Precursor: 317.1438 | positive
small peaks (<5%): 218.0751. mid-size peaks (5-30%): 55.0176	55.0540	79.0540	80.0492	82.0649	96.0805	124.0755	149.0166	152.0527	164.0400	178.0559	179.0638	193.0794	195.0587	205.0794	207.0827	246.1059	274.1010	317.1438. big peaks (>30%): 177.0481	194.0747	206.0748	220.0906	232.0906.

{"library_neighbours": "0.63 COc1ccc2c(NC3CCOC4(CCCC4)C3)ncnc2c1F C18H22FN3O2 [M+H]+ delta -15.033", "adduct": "[M+H]+", "neutral_mass": "316.1358", "formula": "C16H20N4OS", "fragments": "232.0906 C12H14N3S+; 206.0748 C10H12N3S+; 194.0747 C9H12N3S+", "groups": "lactam, piperazine, thiophene, pyrimidine", "smiles": "CCc1nc(N2CCN3C(=O)CCC3C2)c2scc(C)c2n1", "instrument": "Orbitrap ID-X", "collision_energy": "60% (normalized)"}
